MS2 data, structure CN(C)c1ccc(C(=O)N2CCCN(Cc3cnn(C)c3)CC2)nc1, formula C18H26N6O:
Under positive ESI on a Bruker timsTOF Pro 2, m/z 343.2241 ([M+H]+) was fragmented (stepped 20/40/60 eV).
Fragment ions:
95.061[999],
121.077[60],
149.072[70],
192.114[27],
206.130[23],
247.156[158],
261.172[46],
343.225[455]
Collision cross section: 183.2
